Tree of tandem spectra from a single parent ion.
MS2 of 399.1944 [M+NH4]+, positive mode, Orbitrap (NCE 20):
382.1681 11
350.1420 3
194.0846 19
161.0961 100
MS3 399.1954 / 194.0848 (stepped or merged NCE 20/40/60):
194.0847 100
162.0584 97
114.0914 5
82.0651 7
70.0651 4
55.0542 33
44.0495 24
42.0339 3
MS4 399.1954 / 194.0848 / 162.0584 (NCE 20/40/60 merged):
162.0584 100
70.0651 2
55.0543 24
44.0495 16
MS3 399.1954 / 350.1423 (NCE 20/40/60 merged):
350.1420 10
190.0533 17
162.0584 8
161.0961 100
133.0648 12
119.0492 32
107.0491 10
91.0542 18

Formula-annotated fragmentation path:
C19H31N2O5S+, minus C12H15NO2 gives C7H16NO3S+, minus CH4O gives C6H12NO2S+
C19H31N2O5S+, minus CH7NO gives C18H24NO4S+
Formula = C19H27NO5S
Smiles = COCCN(C(=O)C1CC(C)(C)Oc2ccccc21)C1CCS(=O)(=O)C1
